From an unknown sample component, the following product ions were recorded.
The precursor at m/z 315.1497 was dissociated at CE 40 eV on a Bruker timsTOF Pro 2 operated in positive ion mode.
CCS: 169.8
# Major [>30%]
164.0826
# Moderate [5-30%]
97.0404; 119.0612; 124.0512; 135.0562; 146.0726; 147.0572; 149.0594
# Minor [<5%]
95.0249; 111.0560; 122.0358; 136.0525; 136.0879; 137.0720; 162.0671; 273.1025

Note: [M+H]+ assumed; M = 315.1497 - 1.0073 = 314.1424 Da.
Accurate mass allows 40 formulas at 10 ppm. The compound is C13H22N4O3S (+3.7 ppm, 5 rings plus double bonds).
Product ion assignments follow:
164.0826 C8H10N3O+, loss of C5H13NO2S
147.0572 C5H11N2OS+, loss of C8H12N2O2
135.0562 C7H7N2O+, loss of C6H16N2O2S
124.0512 C5H6N3O+, loss of C8H17NO2S
119.0612 C7H7N2+, loss of C6H16N2O3S
The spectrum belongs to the C13H22N4O3S compound N(CC)S(=O)(=O)C1CCN(c2nccnc2OC(C)C)C1.
